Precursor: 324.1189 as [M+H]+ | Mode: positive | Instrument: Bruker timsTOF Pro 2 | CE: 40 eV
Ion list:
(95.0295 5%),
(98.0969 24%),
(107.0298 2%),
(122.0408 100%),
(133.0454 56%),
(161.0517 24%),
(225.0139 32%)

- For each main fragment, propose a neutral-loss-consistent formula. 225.0139 C9H6FN2O2S+; 161.0517 C9H6FN2+; 98.0969 C6H12N+
- Peak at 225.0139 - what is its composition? C9H6FN2O2S+
- Interpret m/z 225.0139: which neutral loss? C6H13N
- MolecularFormula: C15H18FN3O2S
- Rings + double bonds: 8
- Functional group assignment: sulfonamide, benzene ring, pyrrolidine, pyrazole, aryl fluoride
- Structure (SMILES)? Fc1ccccc1-n1cc(S(=O)(=O)N2CCC(CC)C2)cn1
- Name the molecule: 4-[(3-ethylpyrrolidin-1-yl)sulfonyl]-1-(2-fluorophenyl)-1H-pyrazole
